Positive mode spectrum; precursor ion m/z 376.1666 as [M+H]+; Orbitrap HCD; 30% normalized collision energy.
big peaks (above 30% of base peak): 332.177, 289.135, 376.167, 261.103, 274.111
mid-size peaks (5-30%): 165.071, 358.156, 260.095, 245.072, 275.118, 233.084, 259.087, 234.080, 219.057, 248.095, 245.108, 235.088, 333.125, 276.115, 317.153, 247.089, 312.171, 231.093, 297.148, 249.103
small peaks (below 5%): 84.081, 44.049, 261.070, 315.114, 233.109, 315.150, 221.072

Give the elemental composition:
C19H22FN3O4
Which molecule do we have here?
Gatifloxacin
Identify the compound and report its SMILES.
COc1c(N2CCNC(C)C2)c(F)cc2c(=O)c(C(=O)O)cn(C3CC3)c12
